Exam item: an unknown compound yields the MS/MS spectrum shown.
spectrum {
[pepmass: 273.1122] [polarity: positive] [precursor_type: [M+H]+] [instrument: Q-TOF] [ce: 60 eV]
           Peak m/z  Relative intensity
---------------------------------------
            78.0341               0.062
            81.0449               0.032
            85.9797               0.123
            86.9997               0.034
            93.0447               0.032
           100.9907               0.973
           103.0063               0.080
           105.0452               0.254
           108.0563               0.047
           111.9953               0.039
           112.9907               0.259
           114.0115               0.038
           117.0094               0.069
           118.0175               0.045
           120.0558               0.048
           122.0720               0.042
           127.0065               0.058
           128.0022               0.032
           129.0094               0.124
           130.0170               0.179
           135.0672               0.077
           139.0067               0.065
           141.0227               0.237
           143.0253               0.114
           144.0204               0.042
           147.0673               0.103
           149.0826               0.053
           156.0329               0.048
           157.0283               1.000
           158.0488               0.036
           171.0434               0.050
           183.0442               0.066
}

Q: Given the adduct [M+H]+, what is the neutral mass? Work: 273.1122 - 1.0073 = 272.1049 Da.
Of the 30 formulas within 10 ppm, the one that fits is C11H17ClN4O2 (+3.4 ppm, RDBE 5).
Assigned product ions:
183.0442 C7H8ClN4+, loss of C4H10O2
147.0673 C7H7N4+, loss of C4H11ClO2
135.0672 C6H7N4+, loss of C5H11ClO2
130.0170 C4H5ClN3+, loss of C7H13NO2
112.9907 C4H2ClN2+, loss of C7H16N2O2
Note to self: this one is COCC1CN(c2ncnc(N)c2Cl)CC(C)O1, C11H17ClN4O2.
Stereochemistry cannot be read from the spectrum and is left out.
